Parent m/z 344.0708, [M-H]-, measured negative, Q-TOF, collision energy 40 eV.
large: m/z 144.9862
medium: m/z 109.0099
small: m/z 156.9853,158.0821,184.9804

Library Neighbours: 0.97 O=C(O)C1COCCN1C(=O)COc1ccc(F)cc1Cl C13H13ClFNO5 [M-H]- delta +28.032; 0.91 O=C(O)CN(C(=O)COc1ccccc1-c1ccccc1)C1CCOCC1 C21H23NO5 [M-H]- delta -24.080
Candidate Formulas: C8H16F5N3O4S (-0.3 ppm), C15H17ClFNO5 (+0.4 ppm), C10H18Cl2FN5O3 (+2.9 ppm), C13H13F6NO3 (-5.5 ppm), C10H13FN7O4P (+8.7 ppm); 93 CHNOPSFCl formulas within 10 ppm
Formula: C15H17ClFNO5
Fragments: 158.0821 C7H12NO3-; 144.9862 C6H3ClFO-; 109.0099 C6H2FO-
Smiles: O=C(O)CN(C(=O)COc1ccc(F)c(Cl)c1)C1CCOCC1
